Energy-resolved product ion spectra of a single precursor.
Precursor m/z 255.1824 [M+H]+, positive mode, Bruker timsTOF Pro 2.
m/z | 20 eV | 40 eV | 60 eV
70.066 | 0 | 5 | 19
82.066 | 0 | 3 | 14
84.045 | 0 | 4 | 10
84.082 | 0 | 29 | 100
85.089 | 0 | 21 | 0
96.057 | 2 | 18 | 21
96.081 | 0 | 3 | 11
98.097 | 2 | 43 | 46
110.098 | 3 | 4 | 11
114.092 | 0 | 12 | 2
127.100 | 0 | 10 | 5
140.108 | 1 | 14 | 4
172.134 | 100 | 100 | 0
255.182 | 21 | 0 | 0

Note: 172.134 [C9H18NO2+] is the top peak at low CE, replaced by 84.082 [C5H10N+] once the energy is high.
fragments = 172.134 C9H18NO2+; 140.108 C8H14NO+; 114.092 C6H12NO+; 110.098 C7H12N+; 98.097 C6H12N+; 96.081 C6H10N+; 96.057 C4H6N3+; 85.089 C5H11N+
formula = C12H22N4O2
smiles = n1(C)nncc1CN1CC(COC)OC(C)(C)C1
